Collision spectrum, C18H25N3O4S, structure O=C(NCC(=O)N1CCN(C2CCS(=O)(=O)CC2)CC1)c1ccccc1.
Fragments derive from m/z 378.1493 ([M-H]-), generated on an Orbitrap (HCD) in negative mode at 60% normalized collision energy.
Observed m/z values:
major [over 30%]: 63.9618 [O2S-],160.0396,116.0500 [C8H6N-]
moderate [5 to 30%]: 246.0872,64.9697 [HO2S-],135.1002,134.0968 [C9H12N-],132.0454 [C8H6NO-],177.0666 [C9H9N2O2-]
